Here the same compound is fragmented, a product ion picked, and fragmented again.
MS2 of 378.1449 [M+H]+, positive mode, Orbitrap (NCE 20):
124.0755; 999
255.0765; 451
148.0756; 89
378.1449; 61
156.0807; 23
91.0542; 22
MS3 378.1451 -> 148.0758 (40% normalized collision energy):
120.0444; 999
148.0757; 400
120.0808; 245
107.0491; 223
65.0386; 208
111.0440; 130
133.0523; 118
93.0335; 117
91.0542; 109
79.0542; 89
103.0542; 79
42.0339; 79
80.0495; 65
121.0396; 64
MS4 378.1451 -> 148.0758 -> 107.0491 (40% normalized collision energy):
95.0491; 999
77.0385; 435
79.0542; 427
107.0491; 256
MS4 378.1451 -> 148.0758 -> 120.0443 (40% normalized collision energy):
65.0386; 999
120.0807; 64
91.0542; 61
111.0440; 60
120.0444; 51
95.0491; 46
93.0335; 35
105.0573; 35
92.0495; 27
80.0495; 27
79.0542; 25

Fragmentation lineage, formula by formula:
C21H20N3O4+ -(C12H10N2O3)-> C9H10NO+ -(C2H3N)-> C7H7O+
C21H20N3O4+ -(C12H10N2O3)-> C9H10NO+ -(C2H4)-> C7H6NO+
{"formula": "C21H19N3O4", "smiles": "CN1C(=O)C(NC(=O)c2cc(Cc3ccccc3)on2)COc2ccccc21"}
